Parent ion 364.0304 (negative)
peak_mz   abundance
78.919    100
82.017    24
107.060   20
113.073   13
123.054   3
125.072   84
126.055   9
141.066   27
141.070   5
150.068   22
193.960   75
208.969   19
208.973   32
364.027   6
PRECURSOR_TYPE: [M-H]-
What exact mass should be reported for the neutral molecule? 365.0375
Give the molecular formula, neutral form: C15H16BrN3O3
What's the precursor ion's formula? C15H15BrN3O3-
Annotate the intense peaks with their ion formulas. 150.068 C7H8N3O-; 82.017 C3H2N2O-; 78.919 Br-
What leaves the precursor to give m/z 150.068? C8H7BrO2
Which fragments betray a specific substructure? 78.919 = bromide
Structure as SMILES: O=C(O)C1CCCN1Cc1nc(Cc2cccc(Br)c2)no1
Instrument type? Bruker timsTOF Pro 2
CE: stepped 20/40/60 eV
Collision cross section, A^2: 181.4
